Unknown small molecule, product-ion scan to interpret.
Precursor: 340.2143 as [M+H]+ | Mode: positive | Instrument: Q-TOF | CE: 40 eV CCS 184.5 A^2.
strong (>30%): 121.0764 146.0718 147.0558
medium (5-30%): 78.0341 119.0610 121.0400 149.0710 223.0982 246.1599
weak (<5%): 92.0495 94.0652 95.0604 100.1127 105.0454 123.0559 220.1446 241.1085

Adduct [M+H]+ -> M = 340.2143 - 1.0073 = 339.2070 Da
Within 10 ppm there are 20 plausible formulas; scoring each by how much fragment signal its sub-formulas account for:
C16H26FN5O2 -0.1 ppm, 97%
C17H30N3O2P -1.6 ppm, 100%
C19H25N5O +3.3 ppm, 100%
C16H29N5OS -6.7 ppm, 97%
C16H35ClNO2P -7.0 ppm, 59%
Parsimony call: C19H25N5O (+3.3 ppm, RDBE 10) beats C17H30N3O2P, which covers the fragments equally but needs more heteroatom kinds.
Consistent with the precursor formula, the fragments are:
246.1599 C14H20N3O+, loss of C5H6N2
147.0558 C8H7N2O+, loss of C11H19N3
146.0718 C8H8N3+, loss of C11H18N2O
121.0764 C7H9N2+, loss of C12H17N3O
119.0610 C7H7N2+, loss of C12H19N3O
Each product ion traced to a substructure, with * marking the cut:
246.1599 *CCNc1ncccc1C(=O)N1CCC(C)CC1
147.0558 *CCNc1ncccc1C(*)=O
121.0764 *CCNc1ccccn1
119.0610 *CCNc1ccccn1
Final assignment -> N2-[3-(4-methylpiperidine-1-carbonyl)pyridin-2-yl]-N1-(pyridin-2-yl)ethane-1,2-diamine, C19H25N5O, CC1CCN(C(=O)c2cccnc2NCCNc2ccccn2)CC1
